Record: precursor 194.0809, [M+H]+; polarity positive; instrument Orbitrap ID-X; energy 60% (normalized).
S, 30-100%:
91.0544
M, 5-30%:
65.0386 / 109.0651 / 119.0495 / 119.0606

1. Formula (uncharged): C10H11NO3
2. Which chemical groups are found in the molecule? carboxylic acid, amide, benzene ring
3. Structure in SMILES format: Cc1cccc(C(=O)NCC(=O)O)c1
4. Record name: 3-Methylhippuric acid
